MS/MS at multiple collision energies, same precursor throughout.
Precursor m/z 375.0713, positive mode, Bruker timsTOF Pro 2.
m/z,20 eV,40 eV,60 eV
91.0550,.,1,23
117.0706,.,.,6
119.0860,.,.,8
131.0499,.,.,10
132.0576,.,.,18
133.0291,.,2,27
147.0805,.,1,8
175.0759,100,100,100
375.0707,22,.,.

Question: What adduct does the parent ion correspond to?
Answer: [M+H]+
Question: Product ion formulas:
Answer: 175.0759 C11H11O2+, 133.0291 C8H5O2+, 132.0576 C9H8O+, 91.0550 C7H7+
Question: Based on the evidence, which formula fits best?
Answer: C18H19BrN2O2
Question: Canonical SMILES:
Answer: CC(NC(=O)c1ccc2c(c1)C(C)(C)CO2)c1ccc(Br)cn1
